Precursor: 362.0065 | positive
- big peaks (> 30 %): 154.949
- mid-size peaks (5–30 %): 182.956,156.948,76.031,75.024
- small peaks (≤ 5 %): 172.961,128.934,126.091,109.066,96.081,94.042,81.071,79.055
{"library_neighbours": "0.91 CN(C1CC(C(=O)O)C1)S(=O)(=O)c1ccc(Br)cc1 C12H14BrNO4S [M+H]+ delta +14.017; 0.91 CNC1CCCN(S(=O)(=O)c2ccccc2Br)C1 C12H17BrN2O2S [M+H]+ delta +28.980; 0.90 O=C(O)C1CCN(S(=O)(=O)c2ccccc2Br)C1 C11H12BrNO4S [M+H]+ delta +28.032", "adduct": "[M+H]+", "formula": "C13H16BrNO4S", "precursor_ion": "C13H17BrNO4S+", "fragments": "154.949 C6H4Br+; 76.031 C6H4+; 75.024 C6H3+", "smiles": "O=C(O)CCC1CCCN1S(=O)(=O)c1cccc(Br)c1", "name": "3-[1-(3-bromobenzenesulfonyl)pyrrolidin-2-yl]propanoic acid", "instrument": "Bruker timsTOF Pro 2", "collision_energy": "60 eV", "ccs": "166.2"}
